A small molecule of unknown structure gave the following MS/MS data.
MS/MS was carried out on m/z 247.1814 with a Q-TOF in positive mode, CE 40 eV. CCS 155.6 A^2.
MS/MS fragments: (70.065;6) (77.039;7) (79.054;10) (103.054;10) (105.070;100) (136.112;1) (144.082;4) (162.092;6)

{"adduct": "[M+H]+", "formula": "C15H22N2O", "smiles": "CN(CCc1ccccc1)C(=O)CC1(N)CCC1"}
